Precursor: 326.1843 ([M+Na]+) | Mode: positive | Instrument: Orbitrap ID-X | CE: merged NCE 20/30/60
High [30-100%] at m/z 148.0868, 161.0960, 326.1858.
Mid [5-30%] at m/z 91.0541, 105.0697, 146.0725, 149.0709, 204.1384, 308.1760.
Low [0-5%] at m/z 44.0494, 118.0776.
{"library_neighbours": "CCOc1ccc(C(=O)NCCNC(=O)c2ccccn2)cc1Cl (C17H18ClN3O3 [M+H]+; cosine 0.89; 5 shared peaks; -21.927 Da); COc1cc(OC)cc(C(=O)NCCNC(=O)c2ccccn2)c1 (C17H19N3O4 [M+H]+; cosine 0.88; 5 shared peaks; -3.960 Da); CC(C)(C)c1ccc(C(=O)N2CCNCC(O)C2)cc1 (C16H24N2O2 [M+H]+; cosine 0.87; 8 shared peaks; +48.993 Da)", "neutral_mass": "303.1947", "candidate_formulas": "C10H25N9S (-0.9 ppm), C17H25N3O2 (+1.3 ppm), C15H30NO3P (-4.1 ppm); 6 CHNOPSFCl formulas within 5 ppm", "formula": "C17H25N3O2", "precursor_ion": "C17H25N3NaO2+", "fragments": "149.0709 C8H9N2O+; 148.0868 C8H10N3+; 105.0697 C8H9+"}
